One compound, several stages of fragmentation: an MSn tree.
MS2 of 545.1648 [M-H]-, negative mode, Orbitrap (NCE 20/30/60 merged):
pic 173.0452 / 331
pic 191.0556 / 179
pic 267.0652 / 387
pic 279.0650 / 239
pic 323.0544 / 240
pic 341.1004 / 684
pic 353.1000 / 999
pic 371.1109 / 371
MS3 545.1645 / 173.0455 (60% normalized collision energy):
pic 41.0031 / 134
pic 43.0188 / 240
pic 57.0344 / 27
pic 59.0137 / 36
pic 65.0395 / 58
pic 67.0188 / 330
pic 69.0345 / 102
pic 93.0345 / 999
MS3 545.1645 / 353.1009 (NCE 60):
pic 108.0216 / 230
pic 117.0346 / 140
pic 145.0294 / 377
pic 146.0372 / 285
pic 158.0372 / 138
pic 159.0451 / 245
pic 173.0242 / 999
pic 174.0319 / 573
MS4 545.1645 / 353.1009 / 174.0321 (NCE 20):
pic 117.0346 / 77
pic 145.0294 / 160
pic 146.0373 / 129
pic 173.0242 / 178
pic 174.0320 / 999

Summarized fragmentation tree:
C27H29O12-, minus C20H20O7 gives C7H9O5-
C27H29O12-, minus C7H12O6 gives C20H17O6-, minus C10H11O3 gives C10H6O3-
1. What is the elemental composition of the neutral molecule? C27H30O12
2. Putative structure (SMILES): COc1cc(C2Oc3c(OC)cc(C=CC(=O)OC4CC(O)(C(=O)O)CC(O)C4O)cc3C2CO)ccc1O
